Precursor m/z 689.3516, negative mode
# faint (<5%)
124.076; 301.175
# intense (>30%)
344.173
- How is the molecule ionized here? [2M-H]-
- Monoisotopic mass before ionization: 345.1801
- Suggest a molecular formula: C17H23N5O3
- SMILES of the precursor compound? C1CCC(c2cc(C(N)=O)[nH]n2)CN1C(=O)c1cc(C(C)CC)no1
- MS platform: Bruker timsTOF Pro 2
- CE: 40 eV
- Collision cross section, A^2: 251.3
